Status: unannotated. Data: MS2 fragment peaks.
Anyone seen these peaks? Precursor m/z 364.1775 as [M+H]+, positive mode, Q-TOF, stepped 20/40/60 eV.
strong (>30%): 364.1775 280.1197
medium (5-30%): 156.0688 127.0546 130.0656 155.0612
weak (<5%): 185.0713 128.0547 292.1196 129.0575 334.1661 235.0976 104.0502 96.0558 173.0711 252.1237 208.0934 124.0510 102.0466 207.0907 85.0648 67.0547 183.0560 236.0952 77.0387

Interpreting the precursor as [M+H]+ gives M = 364.1775 - 1.0073, i.e. 363.1702 Da.
Tolerance 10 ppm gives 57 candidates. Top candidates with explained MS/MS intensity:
C11H23FN9O2P +1.6 ppm, 83%
C20H21N5O2 +1.9 ppm, 95%
C15H22ClN9 +4.3 ppm, 86%
Since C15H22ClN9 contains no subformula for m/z 334.1661, and C20H21N5O2 yields C19H20N5O+, the latter is preferred.
Note: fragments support C20H21N5O2 best. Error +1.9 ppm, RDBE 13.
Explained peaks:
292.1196 C16H14N5O+, loss of C4H8O
280.1197 C15H14N5O+, loss of C5H8O
185.0713 C11H9N2O+, loss of C9H13N3O
156.0688 C10H8N2+, loss of C10H14N3O2
155.0612 C10H7N2+, loss of C10H15N3O2
130.0656 C9H8N+, loss of C11H14N4O2
129.0575 C9H7N+, loss of C11H15N4O2
Formula C20H21N5O2 - structure Cc1c(NC(=O)c2cnnc(-c3ccccc3)c2)cnn1C1CCOCC1.
